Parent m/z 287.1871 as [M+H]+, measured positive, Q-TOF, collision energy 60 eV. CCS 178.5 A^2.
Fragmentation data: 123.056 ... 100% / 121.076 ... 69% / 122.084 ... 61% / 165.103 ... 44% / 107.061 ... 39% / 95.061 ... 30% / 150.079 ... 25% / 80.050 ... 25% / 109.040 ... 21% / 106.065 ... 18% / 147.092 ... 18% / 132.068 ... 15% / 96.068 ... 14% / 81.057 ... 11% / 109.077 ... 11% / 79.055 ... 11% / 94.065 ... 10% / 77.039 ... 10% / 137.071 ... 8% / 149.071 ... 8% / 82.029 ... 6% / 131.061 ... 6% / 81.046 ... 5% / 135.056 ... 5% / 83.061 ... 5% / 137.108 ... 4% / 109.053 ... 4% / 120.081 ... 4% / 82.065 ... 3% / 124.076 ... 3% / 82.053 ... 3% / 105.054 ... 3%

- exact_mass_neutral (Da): 286.1794
- Molecular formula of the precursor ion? C16H23N4O+
- Fragmentation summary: 165.103 C9H13N2O+, 150.079 C8H10N2O+, 123.056 C6H7N2O+, 122.084 C7H10N2+, 121.076 C7H9N2+, 107.061 C6H7N2+, 95.061 C5H7N2+, 80.050 C5H6N+
- Predicted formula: C16H22N4O
- Rings/DBs: 8
- Assigned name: 3-tert-butyl-N-(3-ethylpyridin-4-yl)-1-methyl-1H-pyrazole-4-carboxamide
- What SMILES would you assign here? CCc1cnccc1NC(=O)c1cn(C)nc1C(C)(C)C
